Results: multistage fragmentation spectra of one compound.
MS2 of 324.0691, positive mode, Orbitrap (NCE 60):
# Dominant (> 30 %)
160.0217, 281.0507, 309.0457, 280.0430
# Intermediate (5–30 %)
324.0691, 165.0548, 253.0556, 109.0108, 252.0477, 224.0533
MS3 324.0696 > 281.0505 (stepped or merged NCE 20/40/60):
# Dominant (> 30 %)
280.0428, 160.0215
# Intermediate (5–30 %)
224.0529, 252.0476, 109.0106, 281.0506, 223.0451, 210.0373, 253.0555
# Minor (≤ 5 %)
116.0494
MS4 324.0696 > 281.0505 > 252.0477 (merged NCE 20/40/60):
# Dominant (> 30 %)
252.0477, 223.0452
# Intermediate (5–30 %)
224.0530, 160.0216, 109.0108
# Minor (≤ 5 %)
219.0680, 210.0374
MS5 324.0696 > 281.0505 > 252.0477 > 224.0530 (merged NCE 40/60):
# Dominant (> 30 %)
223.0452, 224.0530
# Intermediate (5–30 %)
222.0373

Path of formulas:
C18H14NO3S+ -(C2H3O)-> C16H11NO2S+ -(CHO)-> C15H10NOS+ -(CO)-> C14H10NS+
Question: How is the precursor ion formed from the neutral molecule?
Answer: [M+H]+
Question: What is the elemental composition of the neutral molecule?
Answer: C18H13NO3S
Question: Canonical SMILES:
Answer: CCc1cc2c(=O)c(-c3nc4ccccc4s3)coc2cc1O
